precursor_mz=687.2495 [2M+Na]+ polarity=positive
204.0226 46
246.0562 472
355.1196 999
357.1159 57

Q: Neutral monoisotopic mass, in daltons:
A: 332.1307
Q: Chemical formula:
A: C16H20N4O2S
Q: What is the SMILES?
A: COc1ccccc1CN(C)C(=O)CSc1nncn1C1CC1
Q: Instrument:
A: Bruker timsTOF Pro 2
Q: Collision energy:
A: 60 eV
Q: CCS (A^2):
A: 260.9
